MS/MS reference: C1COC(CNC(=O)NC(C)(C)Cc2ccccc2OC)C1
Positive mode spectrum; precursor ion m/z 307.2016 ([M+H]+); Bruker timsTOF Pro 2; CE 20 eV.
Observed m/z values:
strong (>30%): 102.092
medium (5-30%): 163.112 145.098 85.065 121.066
